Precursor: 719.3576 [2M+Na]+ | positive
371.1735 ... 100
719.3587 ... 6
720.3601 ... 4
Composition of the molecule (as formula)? C22H24N2O2
Instrument: Bruker timsTOF Pro 2
CE: 20 eV
Collision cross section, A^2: 254.4
